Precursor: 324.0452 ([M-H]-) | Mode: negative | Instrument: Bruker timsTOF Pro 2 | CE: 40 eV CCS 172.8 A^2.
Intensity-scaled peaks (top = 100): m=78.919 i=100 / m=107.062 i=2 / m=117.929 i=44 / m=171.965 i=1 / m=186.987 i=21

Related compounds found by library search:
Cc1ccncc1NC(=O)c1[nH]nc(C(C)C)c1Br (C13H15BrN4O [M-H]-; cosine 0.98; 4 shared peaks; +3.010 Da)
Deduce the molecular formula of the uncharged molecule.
C12H16BrN5O
Loss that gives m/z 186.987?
C6H7N3O
Identify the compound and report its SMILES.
CCn1cc(NC(=O)c2[nH]nc(C(C)C)c2Br)cn1
